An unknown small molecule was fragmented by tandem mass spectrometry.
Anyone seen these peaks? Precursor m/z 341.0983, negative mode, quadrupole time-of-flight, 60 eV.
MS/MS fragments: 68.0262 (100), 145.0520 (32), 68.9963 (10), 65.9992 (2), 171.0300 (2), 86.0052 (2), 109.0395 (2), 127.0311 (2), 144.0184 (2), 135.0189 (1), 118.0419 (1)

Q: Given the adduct [M-H]-, what is the neutral mass? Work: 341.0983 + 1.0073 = 342.1056 Da.
Elemental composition C13H13F3N6O2 (+1.1 ppm, RDBE 9), picked from 87 formulas within 10 ppm.
How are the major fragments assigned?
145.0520 C7H5N4-, loss of C6H7F3N2O2
68.9963 CF3-, loss of C12H12N6O2
68.0262 C2H2N3-, loss of C11H10F3N3O2
Which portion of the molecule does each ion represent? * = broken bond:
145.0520 *c1ccnc(-n2cncn2)c1
68.9963 *C(F)(F)F
68.0262 *n1cncn1
Structure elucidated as FC(F)(F)CNC(=O)C(C)NC(=O)c1ccnc(-n2cncn2)c1; its formula is C13H13F3N6O2.
The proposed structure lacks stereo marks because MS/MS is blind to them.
